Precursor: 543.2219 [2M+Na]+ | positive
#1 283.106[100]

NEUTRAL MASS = 260.1161
FORMULA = C14H16N2O3
PRECURSOR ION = C28H32N4NaO6+
FRAGMENTS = 283.106 C14H16N2NaO3+
INSTRUMENT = Bruker timsTOF Pro 2
COLLISION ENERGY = 20 eV
CCS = 224.4
